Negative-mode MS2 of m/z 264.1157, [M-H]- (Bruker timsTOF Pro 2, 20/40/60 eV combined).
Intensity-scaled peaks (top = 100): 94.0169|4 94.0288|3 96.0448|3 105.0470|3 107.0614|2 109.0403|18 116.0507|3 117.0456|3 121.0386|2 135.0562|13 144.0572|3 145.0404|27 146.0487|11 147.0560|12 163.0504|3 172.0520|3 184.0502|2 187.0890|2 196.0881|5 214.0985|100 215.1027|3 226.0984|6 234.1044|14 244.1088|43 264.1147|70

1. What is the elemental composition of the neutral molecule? C13H16FN3O2
2. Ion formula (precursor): C13H15FN3O2-
3. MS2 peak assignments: 244.1088 C13H14N3O2-, 234.1044 C12H13FN3O-, 214.0985 C12H12N3O-, 145.0404 C8H5N2O-, 135.0562 C7H7N2O-
4. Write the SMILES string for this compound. OCC1CC(F)CN1Cc1ccc(-c2ccn[nH]2)o1
5. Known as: [(2S,4S)-4-fluoro-1-{[5-(1H-pyrazol-5-yl)furan-2-yl]methyl}pyrrolidin-2-yl]methanol
